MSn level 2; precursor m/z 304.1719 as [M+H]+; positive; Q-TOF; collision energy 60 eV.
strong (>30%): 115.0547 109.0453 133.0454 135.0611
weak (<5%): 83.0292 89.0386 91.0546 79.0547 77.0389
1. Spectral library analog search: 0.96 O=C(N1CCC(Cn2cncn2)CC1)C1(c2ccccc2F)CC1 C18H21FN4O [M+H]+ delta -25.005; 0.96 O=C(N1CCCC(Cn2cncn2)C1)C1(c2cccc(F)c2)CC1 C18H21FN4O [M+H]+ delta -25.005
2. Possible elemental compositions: C18H22FNO2 (+3.8 ppm), C15H26FNO2S (-7.3 ppm), C21H21NO (+7.6 ppm), C13H25N3O3S (+9.8 ppm); 18 CHNOPSFCl formulas within 10 ppm
3. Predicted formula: C18H22FNO2
4. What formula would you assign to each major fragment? 135.0611 C9H8F+; 133.0454 C9H6F+; 115.0547 C9H7+; 109.0453 C7H6F+
5. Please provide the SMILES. CC1(C)C(NC(=O)C2(c3cccc(F)c3)CC2)C2CCOC21
